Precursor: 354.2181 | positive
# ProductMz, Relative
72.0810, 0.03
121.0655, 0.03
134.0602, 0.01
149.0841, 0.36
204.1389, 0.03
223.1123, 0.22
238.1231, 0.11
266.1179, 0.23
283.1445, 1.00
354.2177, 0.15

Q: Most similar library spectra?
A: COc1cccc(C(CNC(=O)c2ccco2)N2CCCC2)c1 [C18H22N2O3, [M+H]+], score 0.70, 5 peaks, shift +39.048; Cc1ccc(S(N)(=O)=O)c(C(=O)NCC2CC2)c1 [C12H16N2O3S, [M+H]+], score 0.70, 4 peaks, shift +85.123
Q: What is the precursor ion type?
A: [M+H]+
Q: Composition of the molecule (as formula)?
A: C21H27N3O2
Q: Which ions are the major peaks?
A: 283.1445 C17H19N2O2+, 266.1179 C17H16NO2+, 238.1231 C16H16NO+, 223.1123 C16H15O+, 149.0841 C9H11NO+
Q: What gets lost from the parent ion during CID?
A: C4H9N (pyrrolidine) to 283.1445
Q: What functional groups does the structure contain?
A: amide, methoxy, secondary amine, tertiary amine, benzene ring, pyrrolidine
Q: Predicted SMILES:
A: COc1ccc(C(CNC(C(N)=O)c2ccccc2)N2CCCC2)cc1
Q: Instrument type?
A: Bruker timsTOF Pro 2
Q: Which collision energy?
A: 20 eV
Q: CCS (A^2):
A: 188.9
